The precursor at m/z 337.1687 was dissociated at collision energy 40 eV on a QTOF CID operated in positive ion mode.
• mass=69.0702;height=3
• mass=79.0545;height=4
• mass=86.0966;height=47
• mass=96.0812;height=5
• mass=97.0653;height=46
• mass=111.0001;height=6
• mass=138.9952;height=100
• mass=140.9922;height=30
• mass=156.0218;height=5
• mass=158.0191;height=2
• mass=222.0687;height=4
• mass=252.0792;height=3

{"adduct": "[M+H]+", "candidate_formulas": "C18H25ClN2O2 (+2.9 ppm), C17H25N2O3P (+3.4 ppm), C11H22ClFN8O (+7.5 ppm); 43 CHNOPSFCl formulas within 10 ppm", "formula": "C18H25ClN2O2", "fragments": "138.9952 C7H4ClO+, 111.0001 C6H4Cl+, 97.0653 C6H9O+, 96.0812 C6H10N+, 86.0966 C5H12N+", "smiles": "O=C(NCC1(N2CCCCC2)CCOCC1)c1ccc(Cl)cc1"}
